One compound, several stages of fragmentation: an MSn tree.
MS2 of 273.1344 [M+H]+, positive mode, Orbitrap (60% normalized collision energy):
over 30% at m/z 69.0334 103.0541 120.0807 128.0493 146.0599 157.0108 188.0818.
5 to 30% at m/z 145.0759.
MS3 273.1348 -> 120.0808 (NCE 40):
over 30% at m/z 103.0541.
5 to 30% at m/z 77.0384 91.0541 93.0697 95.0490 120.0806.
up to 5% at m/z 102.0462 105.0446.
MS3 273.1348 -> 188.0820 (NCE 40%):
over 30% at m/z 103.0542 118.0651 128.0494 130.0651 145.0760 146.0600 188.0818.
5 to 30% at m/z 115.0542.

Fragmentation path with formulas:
C14H17N4O2+ -(C6H7N3O2)-> C8H10N+
C14H17N4O2+ -(C4H7NO)-> C10H10N3O+
What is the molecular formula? C14H16N4O2
Assigned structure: O=C(NC(Cc1ccccc1)c1n[nH]c(=O)[nH]1)C1CC1
